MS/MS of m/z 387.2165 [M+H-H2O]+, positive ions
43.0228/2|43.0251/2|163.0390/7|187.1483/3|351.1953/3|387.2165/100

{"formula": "C23H32O6", "class": "Organoheterocyclic compounds > Benzofurans", "groups": "aldehyde, phenol, alcohol, benzene ring", "smiles": "CC1CCC2C(C)(C)C(O)C(O)CC2(C)C12Cc1c(O)cc(CO)c(C=O)c1O2", "name": "Mer NF5003B", "instrument": "Orbitrap ID-X", "collision_energy": "NCE 20"}
